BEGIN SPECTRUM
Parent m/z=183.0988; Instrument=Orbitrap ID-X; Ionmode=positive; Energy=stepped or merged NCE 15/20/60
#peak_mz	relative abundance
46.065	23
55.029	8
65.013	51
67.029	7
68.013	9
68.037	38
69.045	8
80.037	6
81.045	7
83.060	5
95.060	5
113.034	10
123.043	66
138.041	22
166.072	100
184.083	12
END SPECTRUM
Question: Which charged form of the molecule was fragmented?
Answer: [M+H]+
Question: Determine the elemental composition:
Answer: C6H10N6O
Question: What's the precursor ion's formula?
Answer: C6H11N6O+
Question: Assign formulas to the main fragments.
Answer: 166.072 C6H8N5O+, 138.041 C4H4N5O+, 68.037 C3H4N2+, 65.013 C3HN2+, 46.065 C2H8N+
Question: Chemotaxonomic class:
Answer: Carboxylic acids and derivatives / Carboxylic acid derivatives
Question: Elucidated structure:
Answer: CN(C)N=Nc1nc[nH]c1C(N)=O
Question: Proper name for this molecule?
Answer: dacarbazine
